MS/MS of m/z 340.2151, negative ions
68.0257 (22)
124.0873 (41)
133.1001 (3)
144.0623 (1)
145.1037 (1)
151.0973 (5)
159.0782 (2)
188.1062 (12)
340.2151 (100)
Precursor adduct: [M-H]-. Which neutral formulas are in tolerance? C16H28FN5O2 (-1.0 ppm), C11H29ClFN9 (+1.5 ppm), C19H27N5O (+2.4 ppm), C13H29F2N5O3 (-4.3 ppm), C13H32ClN5O3 (+8.8 ppm); 17 CHNOPSFCl formulas within 10 ppm. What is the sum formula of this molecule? C19H27N5O. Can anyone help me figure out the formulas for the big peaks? 188.1062 C12H14NO-, 151.0973 C7H11N4-, 124.0873 C6H10N3-, 68.0257 C2H2N3-. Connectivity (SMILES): Cc1cc(C)c(CCNC(=O)N2CCC(n3cncn3)CC2)c(C)c1. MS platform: Bruker timsTOF Pro 2. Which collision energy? stepped 20/40/60 eV. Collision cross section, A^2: 190.7.
